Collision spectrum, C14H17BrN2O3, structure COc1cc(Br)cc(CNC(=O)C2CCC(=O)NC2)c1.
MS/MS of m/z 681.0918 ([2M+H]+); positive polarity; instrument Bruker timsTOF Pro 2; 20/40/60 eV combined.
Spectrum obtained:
98.0602 7
196.9732 6
198.9762 78
341.0497 100
CCS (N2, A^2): 227.4
